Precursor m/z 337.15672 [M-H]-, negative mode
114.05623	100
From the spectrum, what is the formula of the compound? C17H23FN2O4. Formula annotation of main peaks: 114.05623 C5H8NO2-. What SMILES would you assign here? CC(C)CCOc1ccc(NC(=O)N2CCC(C(=O)O)C2)cc1F. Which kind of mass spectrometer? Orbitrap ID-X. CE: NCE 15%.
